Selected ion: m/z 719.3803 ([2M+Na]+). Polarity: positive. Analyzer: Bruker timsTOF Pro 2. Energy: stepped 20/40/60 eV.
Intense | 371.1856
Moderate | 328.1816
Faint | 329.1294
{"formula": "C18H25FN4O2", "fragments": "371.1856 C18H25FN4NaO2+"}
